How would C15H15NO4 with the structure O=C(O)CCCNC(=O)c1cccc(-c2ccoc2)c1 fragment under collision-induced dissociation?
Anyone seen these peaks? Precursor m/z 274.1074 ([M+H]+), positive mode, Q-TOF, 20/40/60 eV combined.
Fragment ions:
ProductMz:
86.061 89.039 115.055 143.050 171.045
Relative:
2 7 82 17 100
ann:
[C4H8NO+] [C7H5+] [C9H7+] [C10H7O+] [C11H7O2+]
